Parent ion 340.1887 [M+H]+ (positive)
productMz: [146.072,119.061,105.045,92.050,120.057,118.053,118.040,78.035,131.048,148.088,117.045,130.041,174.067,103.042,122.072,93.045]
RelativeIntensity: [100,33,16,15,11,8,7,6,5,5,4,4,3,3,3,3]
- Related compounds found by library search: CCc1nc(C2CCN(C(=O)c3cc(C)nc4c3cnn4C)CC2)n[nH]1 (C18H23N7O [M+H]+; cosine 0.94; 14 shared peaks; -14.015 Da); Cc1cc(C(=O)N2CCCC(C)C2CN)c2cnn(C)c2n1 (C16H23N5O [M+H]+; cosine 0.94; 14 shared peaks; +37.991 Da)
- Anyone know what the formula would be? C17H21N7O
- Molecular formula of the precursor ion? C17H22N7O+
- Enter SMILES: Cc1cc(C(=O)N2CCCCC2c2n[nH]c(C)n2)c2cnn(C)c2n1
- Which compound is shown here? 1-{1,6-dimethyl-1H-pyrazolo[3,4-b]pyridine-4-carbonyl}-2-(5-methyl-1H-1,2,4-triazol-3-yl)piperidine
- MS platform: Bruker timsTOF Pro 2
- Energy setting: 60 eV
- CCS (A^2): 186.7
